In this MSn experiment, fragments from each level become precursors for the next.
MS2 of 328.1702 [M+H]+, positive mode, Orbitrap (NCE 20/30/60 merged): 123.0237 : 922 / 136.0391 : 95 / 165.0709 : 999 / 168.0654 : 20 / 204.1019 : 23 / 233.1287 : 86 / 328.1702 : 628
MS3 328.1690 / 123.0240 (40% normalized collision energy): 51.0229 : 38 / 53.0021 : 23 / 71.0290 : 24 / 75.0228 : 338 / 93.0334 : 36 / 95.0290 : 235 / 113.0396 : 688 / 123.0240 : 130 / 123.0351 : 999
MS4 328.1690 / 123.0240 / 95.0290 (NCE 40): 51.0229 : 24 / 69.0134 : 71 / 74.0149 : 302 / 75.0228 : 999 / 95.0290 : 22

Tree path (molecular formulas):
C20H23FNO2+, minus C13H19NO gives C7H4FO+, minus CO gives C6H4F+
FORMULA: C20H22FNO2
SMILES: O=C(CCCN1CCOC(c2ccccc2)C1)c1ccc(F)cc1
